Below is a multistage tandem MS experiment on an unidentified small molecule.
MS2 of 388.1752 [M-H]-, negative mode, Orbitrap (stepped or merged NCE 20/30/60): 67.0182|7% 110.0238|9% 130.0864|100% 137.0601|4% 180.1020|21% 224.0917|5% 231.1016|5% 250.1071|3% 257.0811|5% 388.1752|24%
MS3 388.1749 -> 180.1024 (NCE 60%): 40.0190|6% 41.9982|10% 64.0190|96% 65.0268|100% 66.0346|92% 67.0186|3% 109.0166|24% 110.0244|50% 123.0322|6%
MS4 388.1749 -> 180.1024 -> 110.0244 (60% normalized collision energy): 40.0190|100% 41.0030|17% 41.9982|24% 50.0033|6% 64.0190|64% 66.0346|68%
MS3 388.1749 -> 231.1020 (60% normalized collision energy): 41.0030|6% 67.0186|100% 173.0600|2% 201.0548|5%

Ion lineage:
C21H26NO6- -(C7H11NO3)-> C14H15O3-
Q: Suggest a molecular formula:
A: C21H27NO6
Q: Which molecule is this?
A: EiM07-28543
Q: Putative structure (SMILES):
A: COc1ccc2c(C)c(CCC(=O)NC(CC(C)C)C(=O)O)c(=O)oc2c1C
